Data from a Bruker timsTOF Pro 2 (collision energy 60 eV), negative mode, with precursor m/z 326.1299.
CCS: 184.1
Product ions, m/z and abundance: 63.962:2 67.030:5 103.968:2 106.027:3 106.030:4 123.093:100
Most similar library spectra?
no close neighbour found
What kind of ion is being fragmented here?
[M-H]-
Which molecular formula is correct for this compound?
C13H21N5O3S
functional_groups:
sulfonamide, imidazole
Output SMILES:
CCC(C)n1cnc(S(=O)(=O)Nc2noc(C(C)(C)C)n2)c1
